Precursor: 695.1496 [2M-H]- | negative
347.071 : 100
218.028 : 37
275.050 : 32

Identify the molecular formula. C16H16N2O5S
Which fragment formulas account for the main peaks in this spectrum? 218.028 C11H8NO2S-
Identify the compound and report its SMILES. CN(CCC(=O)O)C(=O)c1csc(-c2ccc3c(c2)OCCO3)n1
Instrument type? Bruker timsTOF Pro 2
Which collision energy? stepped 20/40/60 eV
Collision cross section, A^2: 237.0
